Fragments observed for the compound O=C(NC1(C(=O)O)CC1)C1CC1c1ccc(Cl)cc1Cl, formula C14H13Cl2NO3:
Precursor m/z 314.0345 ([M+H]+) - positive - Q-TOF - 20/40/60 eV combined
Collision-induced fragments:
mz:115.0548 ab:37
mz:149.0159 ab:14
mz:150.0232 ab:9
mz:158.9771 ab:4
mz:177.0107 ab:6
mz:178.0188 ab:100
mz:212.9873 ab:33
mz:268.0299 ab:8
Collision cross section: 170.5
